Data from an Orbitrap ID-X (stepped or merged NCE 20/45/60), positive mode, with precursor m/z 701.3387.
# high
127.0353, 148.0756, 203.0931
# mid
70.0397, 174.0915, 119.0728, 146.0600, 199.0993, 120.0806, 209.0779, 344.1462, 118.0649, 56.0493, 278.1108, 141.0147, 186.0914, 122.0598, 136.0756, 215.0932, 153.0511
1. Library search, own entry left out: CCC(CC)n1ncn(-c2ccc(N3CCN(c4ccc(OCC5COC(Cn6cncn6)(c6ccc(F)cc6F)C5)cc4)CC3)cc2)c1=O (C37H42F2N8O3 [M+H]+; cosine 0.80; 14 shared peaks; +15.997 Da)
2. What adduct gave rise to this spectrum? [M+H]+
3. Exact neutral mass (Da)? 700.3297
4. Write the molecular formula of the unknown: C37H42F2N8O4
5. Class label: Organoheterocyclic compounds > Diazinanes > Piperazines
6. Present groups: alcohol, aniline nitrogen, benzene ring, piperazine, aryl fluoride
7. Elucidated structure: CCC(C(C)O)n1ncn(-c2ccc(N3CCN(c4ccc(OCC5COC(Cn6cncn6)(c6ccc(F)cc6F)C5)cc4)CC3)cc2)c1=O
8. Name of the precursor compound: Posaconazole
